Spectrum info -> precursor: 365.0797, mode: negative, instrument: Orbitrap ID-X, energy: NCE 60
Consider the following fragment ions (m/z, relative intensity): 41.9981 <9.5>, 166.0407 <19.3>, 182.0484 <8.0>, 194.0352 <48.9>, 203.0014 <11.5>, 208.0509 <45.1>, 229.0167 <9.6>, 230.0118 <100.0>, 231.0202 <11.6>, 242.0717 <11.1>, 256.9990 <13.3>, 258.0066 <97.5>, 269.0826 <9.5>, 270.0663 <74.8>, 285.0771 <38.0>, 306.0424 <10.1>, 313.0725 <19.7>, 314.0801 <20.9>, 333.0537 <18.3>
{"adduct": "[M-H]-", "formula": "C19H15ClN4O2", "fragments": "333.0537 C18H10ClN4O-; 314.0801 C18H10N4O2-; 313.0725 C18H9N4O2-; 285.0771 C17H9N4O-; 258.0066 C12H5ClN3O2-; 230.0118 C11H5ClN3O-; 208.0509 C12H6N3O-; 194.0352 C11H4N3O-", "groups": "amide; methoxy; benzene ring; pyridine; indole; aryl chloride", "smiles": "c1(OC)c(Cl)cc2c([nH]c3cnccc32)c1NC(=O)c1cccnc1C"}
